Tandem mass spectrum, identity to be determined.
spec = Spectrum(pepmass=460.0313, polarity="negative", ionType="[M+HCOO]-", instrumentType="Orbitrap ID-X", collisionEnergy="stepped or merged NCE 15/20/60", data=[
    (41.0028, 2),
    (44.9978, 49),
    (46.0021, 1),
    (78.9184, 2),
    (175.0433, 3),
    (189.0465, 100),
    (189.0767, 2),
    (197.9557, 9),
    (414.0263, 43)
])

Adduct [M+HCOO]- -> M = 460.0313 - 44.9982 = 415.0331 Da
Elemental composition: C19H15BrFN3O2, -0.2 ppm, RDBE 13.
Major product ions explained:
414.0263 C19H14BrFN3O2-, loss of formic acid from the adduct (CH2O2)
197.9557 C7H5BrNO-, loss of C13H11FN2O3
189.0465 C10H6FN2O-, loss of C10H10BrNO3
Fragment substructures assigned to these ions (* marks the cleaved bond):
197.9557 *NC(=O)c1cccc(Br)c1
189.0465 *n1nc(-c2ccc(F)cc2)ccc1=O
Confirmed: O=C(NCCn1nc(-c2ccc(F)cc2)ccc1=O)c1cccc(Br)c1 (C19H15BrFN3O2).
